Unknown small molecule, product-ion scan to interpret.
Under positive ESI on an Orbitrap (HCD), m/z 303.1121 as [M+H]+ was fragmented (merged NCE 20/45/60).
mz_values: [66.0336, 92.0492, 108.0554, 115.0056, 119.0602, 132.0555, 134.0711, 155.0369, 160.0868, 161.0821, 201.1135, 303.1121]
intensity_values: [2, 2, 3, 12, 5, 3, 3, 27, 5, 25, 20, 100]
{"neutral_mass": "302.1047", "precursor_ion": "C14H16ClN6+", "fragments": "201.1135 C11H13N4+; 161.0821 C8H9N4+; 160.0868 C9H10N3+; 155.0369 C7H8ClN2+; 134.0711 C7H8N3+; 119.0602 C7H7N2+; 115.0056 C4H4ClN2+", "formula": "C14H15ClN6", "rdbe": "10", "groups": "pyrazole, pyrimidine, aryl chloride", "smiles": "Cc1cc(N2CC(Cn3cc(Cl)cn3)C2)n2nccc2n1", "name": "4-chloro-1-[(1-{5-methylpyrazolo[1,5-a]pyrimidin-7-yl}azetidin-3-yl)methyl]-1H-pyrazole"}
